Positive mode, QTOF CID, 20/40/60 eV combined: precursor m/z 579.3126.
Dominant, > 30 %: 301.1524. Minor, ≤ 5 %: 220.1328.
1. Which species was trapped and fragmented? [2M+Na]+
2. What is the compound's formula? C15H22N2O3
3. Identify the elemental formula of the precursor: C30H44N4NaO6+
4. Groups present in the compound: amide, methoxy, tertiary amine, benzene ring, pyrrolidine
5. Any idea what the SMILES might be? COc1ccc(OCCN2CCCC2CC(N)=O)cc1
